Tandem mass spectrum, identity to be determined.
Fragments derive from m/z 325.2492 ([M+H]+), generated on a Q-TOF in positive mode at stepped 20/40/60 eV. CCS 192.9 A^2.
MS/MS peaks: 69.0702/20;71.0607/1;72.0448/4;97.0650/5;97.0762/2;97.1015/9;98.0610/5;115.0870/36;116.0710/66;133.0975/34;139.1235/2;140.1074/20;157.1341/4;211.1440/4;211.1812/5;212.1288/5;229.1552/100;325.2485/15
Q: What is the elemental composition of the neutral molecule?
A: C18H32N2O3
Q: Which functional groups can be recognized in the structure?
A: amide
Q: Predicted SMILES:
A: CC1CCCC(OC(C)C(=O)NCCNC(=O)C2CCCC2)C1
